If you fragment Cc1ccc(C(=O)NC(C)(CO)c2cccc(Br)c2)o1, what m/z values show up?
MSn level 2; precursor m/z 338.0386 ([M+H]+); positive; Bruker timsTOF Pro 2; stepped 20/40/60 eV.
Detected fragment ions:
mz,intensity,formula
83.050,8,C5H7O+
91.055,13,
109.029,78,C6H5O2+
116.063,3,C9H8+
126.056,100,C6H8NO2+
212.992,16,C9H10BrO+
Ion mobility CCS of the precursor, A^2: 244.6
